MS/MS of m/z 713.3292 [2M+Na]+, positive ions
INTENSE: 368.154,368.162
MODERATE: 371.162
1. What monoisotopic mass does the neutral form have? 345.1689
2. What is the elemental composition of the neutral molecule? C18H23N3O4
3. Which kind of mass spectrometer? Bruker timsTOF Pro 2
4. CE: 40 eV
5. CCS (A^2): 280.9
